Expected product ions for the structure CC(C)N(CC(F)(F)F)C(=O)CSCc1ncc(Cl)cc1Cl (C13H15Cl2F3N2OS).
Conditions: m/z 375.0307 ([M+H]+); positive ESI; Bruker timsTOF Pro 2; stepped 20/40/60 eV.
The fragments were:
m, 5-30% | 123.995 [C6H3ClN+], 125.003, 142.084 [C5H11F3N+]
s, >30% | 159.972 [C6H4Cl2N+], 191.944 [C6H4Cl2NS+], 205.960 [C7H6Cl2NS+], 233.954 [C8H6Cl2NOS+], 375.031 [C13H16Cl2F3N2OS+]
